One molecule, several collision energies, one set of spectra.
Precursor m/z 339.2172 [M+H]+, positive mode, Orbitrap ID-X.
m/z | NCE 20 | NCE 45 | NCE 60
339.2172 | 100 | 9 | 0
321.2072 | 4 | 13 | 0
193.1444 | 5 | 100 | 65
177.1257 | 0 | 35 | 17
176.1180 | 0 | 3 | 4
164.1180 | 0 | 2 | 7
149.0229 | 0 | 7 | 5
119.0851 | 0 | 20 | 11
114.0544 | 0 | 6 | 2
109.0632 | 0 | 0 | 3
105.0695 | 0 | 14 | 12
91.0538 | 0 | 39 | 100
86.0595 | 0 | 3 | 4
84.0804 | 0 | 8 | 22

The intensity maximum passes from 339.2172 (C20H27N4O+) at low energy to 91.0538 (C7H7+) at high energy.
Fragments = 321.2072 C20H25N4+; 193.1444 C10H17N4+; 177.1257 C10H15N3+; 119.0851 C9H11+; 105.0695 C8H9+; 91.0538 C7H7+; 84.0804 C5H10N+
Formula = C20H26N4O
Smiles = CCC(C(=O)NCc1nccc(N2CCCCC2)n1)c1ccccc1
